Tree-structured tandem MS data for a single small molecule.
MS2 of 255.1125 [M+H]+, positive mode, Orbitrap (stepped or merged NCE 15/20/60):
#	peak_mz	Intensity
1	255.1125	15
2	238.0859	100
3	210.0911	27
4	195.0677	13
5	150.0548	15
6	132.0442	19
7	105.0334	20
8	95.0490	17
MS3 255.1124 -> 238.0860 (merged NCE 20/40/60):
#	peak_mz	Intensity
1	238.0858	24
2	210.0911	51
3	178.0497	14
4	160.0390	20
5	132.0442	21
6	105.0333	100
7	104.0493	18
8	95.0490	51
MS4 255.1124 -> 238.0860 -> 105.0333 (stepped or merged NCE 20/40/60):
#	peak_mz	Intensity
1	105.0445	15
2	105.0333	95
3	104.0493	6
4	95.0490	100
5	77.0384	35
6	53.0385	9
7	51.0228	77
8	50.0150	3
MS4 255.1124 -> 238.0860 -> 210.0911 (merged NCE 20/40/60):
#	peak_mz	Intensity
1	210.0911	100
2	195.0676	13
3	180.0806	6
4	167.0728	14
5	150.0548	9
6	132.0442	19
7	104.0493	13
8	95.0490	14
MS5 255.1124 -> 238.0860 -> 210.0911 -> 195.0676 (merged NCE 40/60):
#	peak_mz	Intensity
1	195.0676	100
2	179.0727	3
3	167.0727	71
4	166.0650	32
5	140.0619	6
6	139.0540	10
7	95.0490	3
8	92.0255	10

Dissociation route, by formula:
C15H15N2O2+ -(H3N)-> C15H12NO2+ -(C8H7NO)-> C7H5O+
C15H15N2O2+ -(H3N)-> C15H12NO2+ -(CO)-> C14H12NO+ -(CH3)-> C13H9NO+
formula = C15H14N2O2
smiles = NC(=O)Cc1cccc(C(=O)c2ccccc2)c1N
name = Nepafenac
